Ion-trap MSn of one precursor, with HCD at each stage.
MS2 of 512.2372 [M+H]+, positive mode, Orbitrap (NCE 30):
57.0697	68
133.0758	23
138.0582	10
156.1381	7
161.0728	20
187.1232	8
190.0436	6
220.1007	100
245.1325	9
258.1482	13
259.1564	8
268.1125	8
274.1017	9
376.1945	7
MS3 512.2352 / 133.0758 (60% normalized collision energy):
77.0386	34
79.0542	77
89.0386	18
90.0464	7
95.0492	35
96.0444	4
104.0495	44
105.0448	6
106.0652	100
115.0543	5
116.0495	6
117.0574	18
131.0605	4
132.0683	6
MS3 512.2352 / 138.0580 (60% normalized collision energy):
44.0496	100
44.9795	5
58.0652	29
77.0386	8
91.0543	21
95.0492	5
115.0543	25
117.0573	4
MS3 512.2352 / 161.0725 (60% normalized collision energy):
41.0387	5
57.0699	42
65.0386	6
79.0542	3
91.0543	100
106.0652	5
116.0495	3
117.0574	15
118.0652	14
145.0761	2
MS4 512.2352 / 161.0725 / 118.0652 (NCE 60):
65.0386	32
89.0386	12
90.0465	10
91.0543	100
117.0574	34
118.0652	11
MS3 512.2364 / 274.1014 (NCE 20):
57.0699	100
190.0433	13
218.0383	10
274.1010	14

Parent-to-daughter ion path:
C23H38N5O4S2+, minus C19H26N4O2S gives C4H12NO2S+
C23H38N5O4S2+, minus C9H22N2O3S gives C14H16N3OS+
Formula	C23H37N5O4S2
Smiles	CCNCCS(=O)(=O)NCC1(c2ccccc2)SC(NC(=O)C(C)(C)C)=NN1C(=O)C(C)(C)C
Name	Litronesib
